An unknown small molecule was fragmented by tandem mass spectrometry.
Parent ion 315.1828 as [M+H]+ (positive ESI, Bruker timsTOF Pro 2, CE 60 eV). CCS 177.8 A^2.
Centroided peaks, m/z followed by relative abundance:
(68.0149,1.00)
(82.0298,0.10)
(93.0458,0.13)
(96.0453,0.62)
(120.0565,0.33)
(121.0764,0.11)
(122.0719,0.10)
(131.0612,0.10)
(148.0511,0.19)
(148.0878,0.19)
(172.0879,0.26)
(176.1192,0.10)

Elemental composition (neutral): C17H22N4O2
Compound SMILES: CCc1noc(C)c1C(=O)Nc1cccnc1N1CCCCC1
